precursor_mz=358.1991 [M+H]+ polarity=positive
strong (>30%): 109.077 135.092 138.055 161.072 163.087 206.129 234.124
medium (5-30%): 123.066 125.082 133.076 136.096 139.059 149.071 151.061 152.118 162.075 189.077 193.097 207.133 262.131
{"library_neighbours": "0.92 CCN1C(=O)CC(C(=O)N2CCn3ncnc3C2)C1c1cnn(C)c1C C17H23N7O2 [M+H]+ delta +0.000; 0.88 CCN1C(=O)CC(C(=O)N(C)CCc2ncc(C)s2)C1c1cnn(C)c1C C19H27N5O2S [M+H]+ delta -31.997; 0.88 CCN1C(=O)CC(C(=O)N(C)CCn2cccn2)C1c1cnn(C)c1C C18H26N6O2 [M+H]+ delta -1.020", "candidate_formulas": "C17H23N7O2 (+1.4 ppm), C15H28N5O3P (-3.2 ppm), C12H29FN5O4P (-6.4 ppm); 43 CHNOPSFCl formulas within 10 ppm", "formula": "C17H23N7O2", "fragments": "234.124 C12H16N3O2+; 206.129 C11H16N3O+; 163.087 C9H11N2O+; 161.072 C9H9N2O+; 138.055 C7H8NO2+; 135.092 C8H11N2+; 133.076 C8H9N2+; 109.077 C6H9N2+", "smiles": "CCN1C(=O)CC(C(=O)N2CCn3cnnc3C2)C1c1cnn(C)c1C", "instrument": "Bruker timsTOF Pro 2", "collision_energy": "40 eV", "ccs": "180.2"}
